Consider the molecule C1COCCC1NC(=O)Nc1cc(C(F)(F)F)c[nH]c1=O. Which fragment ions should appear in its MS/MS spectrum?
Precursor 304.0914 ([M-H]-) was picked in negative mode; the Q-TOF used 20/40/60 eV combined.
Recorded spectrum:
{"moz": [107.004,135.000,157.022,177.028,183.001,203.008,304.092], "abundance": [0.02,0.05,0.36,0.87,0.12,1.00,0.03]}
CCS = 164.4
